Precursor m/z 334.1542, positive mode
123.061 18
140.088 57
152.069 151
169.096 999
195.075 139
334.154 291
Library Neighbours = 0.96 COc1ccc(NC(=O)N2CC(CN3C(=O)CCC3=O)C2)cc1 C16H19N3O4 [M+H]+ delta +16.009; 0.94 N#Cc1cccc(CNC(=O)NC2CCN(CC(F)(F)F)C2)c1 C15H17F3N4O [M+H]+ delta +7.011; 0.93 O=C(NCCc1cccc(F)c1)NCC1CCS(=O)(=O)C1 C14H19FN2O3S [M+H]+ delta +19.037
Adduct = [M+H]+
Candidate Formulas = C10H17F2N9O2 (-1.2 ppm), C15H19F4N3O (+1.5 ppm), C18H18F3N3 (+4.9 ppm), C18H24NO3P (-7.4 ppm); 47 CHNOPSFCl formulas within 10 ppm
Formula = C15H19F4N3O
Fragments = 195.075 C7H10F3N2O+; 169.096 C6H12F3N2+; 152.069 C6H9F3N+
Smiles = O=C(NCCc1ccccc1F)NC1CCN(CC(F)(F)F)C1
Instrument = Bruker timsTOF Pro 2
Collision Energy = 20 eV
Ccs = 167.1
